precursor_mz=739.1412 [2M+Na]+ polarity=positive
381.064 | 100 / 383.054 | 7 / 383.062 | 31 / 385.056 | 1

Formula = C15H19ClN2O4S
Instrument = Bruker timsTOF Pro 2
Collision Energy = 20 eV
Ccs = 269.1
